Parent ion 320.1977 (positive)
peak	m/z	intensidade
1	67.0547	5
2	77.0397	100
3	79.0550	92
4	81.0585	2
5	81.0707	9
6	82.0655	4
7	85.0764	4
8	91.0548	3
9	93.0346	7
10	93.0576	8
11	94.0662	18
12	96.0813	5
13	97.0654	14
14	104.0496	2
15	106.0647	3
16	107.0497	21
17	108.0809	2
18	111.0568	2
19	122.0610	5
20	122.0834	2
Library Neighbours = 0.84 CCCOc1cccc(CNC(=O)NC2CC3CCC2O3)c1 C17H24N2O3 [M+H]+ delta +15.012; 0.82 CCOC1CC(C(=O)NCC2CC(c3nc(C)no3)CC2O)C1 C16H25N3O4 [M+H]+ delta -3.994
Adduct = [M+H]+
Candidate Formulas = C14H26FN3O4 (-1.0 ppm), C17H25N3O3 (+2.6 ppm), C12H23F2N7O (-8.7 ppm); 17 CHNOPSFCl formulas within 10 ppm
Formula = C17H25N3O3
Fragments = 107.0497 C7H7O+; 79.0550 C6H7+; 77.0397 C6H5+
Rdbe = 7
Smiles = OC1CC(c2nc(C3CC3)no2)CC1CNCC1=CCCOC1
Instrument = Bruker timsTOF Pro 2
Collision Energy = 60 eV
Ccs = 189.9
